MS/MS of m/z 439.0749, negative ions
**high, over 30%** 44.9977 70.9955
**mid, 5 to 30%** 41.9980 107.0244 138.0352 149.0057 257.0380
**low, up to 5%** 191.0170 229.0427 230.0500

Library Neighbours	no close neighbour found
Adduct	[M+HCOO]-
Neutral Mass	394.0763
Candidate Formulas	C19H14F4N2OS (+1.0 ppm), C9H24ClN6O3PS2 (-2.7 ppm), C12H18ClF3N2O7 (+3.1 ppm), C17H19F4O2PS (-3.2 ppm); 111 CHNOPSFCl formulas within 5 ppm
Formula	C19H14F4N2OS
Diagnostic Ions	41.9980 = cyanate
Groups	amide, benzene ring, thiazole, trifluoromethyl, aryl fluoride
Smiles	O=C(NCCc1csc(-c2ccc(C(F)(F)F)cc2)n1)c1ccc(F)cc1
Instrument	Orbitrap ID-X
Collision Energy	NCE 60
